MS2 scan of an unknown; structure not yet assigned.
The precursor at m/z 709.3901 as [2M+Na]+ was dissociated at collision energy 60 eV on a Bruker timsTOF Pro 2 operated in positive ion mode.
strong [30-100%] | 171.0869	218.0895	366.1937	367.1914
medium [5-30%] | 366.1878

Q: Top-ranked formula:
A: C18H25N5O2
Q: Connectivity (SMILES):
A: COCCn1nc(C)c(NC(=O)NC2CCCc3cccnc32)c1C
